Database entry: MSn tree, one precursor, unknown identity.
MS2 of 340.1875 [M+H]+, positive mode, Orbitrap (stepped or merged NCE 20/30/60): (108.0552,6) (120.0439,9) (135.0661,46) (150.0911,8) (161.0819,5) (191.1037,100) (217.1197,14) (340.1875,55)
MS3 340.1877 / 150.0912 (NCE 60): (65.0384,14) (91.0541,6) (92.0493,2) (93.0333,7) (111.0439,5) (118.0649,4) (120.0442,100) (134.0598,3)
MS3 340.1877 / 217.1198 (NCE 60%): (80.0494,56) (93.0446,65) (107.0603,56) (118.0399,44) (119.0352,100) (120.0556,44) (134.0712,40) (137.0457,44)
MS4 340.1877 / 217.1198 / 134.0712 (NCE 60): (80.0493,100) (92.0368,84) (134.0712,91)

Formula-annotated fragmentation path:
C17H22N7O+, minus C8H10N6 gives C9H12NO+
C17H22N7O+, minus C7H9NO gives C10H13N6+
- Provide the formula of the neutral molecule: C17H21N7O
- Assigned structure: CCn1nnc2c(N3CCN(c4ccccc4OC)CC3)ncnc21
